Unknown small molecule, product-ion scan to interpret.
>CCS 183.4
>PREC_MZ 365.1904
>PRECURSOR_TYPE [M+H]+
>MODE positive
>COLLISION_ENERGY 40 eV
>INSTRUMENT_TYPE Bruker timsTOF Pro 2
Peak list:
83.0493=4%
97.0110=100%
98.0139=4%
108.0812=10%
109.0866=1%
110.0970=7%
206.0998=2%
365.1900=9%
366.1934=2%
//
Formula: C19H28N2O3S
Smiles: O=C(COCC1CCOC1)N(Cc1ccsc1)C1CC12CCNCC2
Name: N-{6-azaspiro[2.5]octan-1-yl}-2-[(oxolan-3-yl)methoxy]-N-[(thiophen-3-yl)methyl]acetamide
